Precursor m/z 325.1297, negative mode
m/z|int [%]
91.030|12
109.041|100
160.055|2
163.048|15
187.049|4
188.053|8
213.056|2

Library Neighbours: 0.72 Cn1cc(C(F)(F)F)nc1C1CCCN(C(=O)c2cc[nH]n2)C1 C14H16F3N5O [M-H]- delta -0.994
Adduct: [M-H]-
Neutral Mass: 326.1354
Formula: C15H17F3N4O
Rdbe: 8
Smiles: c1cc[nH]c1C(=O)N1CCCC(c2nc(C(F)(F)F)cn2C)C1
Instrument: Bruker timsTOF Pro 2
Collision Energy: 40 eV
Ccs: 182.5
